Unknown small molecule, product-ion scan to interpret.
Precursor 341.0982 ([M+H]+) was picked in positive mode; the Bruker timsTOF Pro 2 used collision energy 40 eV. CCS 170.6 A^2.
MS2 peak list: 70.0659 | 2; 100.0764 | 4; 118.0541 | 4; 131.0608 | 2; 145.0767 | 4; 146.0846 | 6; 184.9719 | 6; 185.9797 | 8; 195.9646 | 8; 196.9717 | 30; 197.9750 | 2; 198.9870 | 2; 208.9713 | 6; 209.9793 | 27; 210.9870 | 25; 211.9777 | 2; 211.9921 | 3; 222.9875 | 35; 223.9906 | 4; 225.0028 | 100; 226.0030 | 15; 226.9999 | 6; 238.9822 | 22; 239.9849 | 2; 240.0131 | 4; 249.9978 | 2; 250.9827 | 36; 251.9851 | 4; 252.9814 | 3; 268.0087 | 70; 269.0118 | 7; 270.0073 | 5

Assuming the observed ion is [M+H]+, M is 341.0982 - 1.0073 = 340.0909 Da.
Elemental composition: C14H21BrN4O, +3.1 ppm, RDBE 6.
Here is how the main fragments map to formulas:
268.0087 C10H11BrN3O+, loss of C4H11N
250.9827 C10H8BrN2O+, loss of C4H14N2
225.0028 C9H10BrN2+, loss of C5H12N2O
222.9875 C9H8BrN2+, loss of C5H14N2O
196.9717 C7H6BrN2+, loss of C7H16N2O
What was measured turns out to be CC(C)N(C)C(=O)N1CCCC(c2ncc(Br)cn2)C1, i.e. C14H21BrN4O.
